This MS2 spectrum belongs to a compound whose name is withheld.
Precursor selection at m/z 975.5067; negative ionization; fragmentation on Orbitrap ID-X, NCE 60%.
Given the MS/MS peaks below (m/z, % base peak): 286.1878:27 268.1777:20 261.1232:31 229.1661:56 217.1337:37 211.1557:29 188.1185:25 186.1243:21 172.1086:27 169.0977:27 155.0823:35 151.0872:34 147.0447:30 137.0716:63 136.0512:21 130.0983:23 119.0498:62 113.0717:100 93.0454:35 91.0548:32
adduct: [M+HCOO]-
formula: C46H66N12O9
name: Angiotensin iii
smiles: CCC(C)C(NC(=O)C(Cc1ccc(O)cc1)NC(=O)C(NC(=O)C(N)CCCN=C(N)N)C(C)C)C(=O)NC(Cc1cnc[nH]1)C(=O)N1CCCC1C(=O)NC(Cc1ccccc1)C(=O)O
